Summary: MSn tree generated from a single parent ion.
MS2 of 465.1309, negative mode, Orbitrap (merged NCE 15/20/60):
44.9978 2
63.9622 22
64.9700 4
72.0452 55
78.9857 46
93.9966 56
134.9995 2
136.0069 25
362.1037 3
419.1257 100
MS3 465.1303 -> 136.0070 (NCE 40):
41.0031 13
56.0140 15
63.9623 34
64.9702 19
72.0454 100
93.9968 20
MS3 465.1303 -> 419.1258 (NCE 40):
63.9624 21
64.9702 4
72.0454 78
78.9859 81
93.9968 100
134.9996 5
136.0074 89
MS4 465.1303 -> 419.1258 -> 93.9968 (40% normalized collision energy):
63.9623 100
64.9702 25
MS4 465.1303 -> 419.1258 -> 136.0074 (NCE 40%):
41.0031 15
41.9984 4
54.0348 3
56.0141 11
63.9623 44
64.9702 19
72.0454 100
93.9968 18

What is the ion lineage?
C19H24F3N2O6S- -(C16H18F3NO3)-> C3H6NO3S-
C19H24F3N2O6S- -(CH2O2)-> C18H22F3N2O4S- -(C17H18F3NO2)-> CH4NO2S-
C19H24F3N2O6S- -(CH2O2)-> C18H22F3N2O4S- -(C15H16F3NO)-> C3H6NO3S-
Which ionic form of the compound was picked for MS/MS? [M+HCOO]-
Based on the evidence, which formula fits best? C18H23F3N2O4S
Compound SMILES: CNC(=O)CS(=O)(=O)C1CCN(C(=O)CCc2ccc(C(F)(F)F)cc2)CC1
